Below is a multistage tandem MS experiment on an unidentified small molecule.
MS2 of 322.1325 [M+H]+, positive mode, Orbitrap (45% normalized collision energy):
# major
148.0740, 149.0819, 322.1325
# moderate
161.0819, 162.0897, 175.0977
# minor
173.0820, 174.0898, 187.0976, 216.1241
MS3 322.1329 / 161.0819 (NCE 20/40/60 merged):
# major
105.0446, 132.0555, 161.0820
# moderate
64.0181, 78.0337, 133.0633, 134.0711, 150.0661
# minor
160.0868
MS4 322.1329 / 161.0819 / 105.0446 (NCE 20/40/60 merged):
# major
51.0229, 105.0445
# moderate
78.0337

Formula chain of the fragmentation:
C14H20N5O2S+, minus C6H11NO2S gives C8H9N4+, minus C2H4N2 gives C6H5N2+
Elemental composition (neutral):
C14H19N5O2S
Structure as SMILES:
Cn1ccc2c(N3CCN(S(=O)(=O)C4CC4)CC3)ncnc21
Identify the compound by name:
1-(cyclopropanesulfonyl)-4-{7-methyl-7H-pyrrolo[2,3-d]pyrimidin-4-yl}piperazine
